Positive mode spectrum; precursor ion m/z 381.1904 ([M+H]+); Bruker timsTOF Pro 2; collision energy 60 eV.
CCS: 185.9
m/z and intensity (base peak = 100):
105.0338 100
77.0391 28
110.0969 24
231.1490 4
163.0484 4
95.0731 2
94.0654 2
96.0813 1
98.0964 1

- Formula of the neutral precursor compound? C19H23F3N4O
- Compound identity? N-[(1-{[1-(2,2,2-trifluoroethyl)-1H-imidazol-2-yl]methyl}piperidin-3-yl)methyl]benzamide
- Molecular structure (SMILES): O=C(NCC1CCCN(Cc2nccn2CC(F)(F)F)C1)c1ccccc1
